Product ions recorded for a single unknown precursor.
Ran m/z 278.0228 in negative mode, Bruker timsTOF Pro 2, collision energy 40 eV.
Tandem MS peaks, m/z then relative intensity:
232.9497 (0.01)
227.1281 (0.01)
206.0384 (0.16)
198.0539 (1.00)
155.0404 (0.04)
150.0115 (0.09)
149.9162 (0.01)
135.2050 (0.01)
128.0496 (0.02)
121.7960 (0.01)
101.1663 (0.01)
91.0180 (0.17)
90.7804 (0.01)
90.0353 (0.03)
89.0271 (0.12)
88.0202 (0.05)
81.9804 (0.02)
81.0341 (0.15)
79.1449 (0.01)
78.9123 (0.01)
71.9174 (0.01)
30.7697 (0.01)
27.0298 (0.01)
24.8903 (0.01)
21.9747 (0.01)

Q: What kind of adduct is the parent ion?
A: [M-H]-
Q: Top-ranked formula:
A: C13H10ClNO4
Q: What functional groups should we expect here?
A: carboxylic acid; amide; benzene ring; furan; aryl chloride
Q: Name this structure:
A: 3-chloro-5-(5-methylfuran-2-amido)benzoic acid
Q: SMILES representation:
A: Cc1ccc(C(=O)Nc2cc(Cl)cc(C(=O)O)c2)o1
